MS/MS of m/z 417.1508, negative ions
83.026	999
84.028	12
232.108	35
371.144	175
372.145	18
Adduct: [M+HCOO]-
Formula: C15H19F3N6O2
Precursor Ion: C16H20F3N6O4-
Smiles: Cc1nc(CNC(=O)N(C)CC2CCc3nc(C(F)(F)F)cn3C2)no1
Instrument: Bruker timsTOF Pro 2
Collision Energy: stepped 20/40/60 eV
Ccs: 191.0
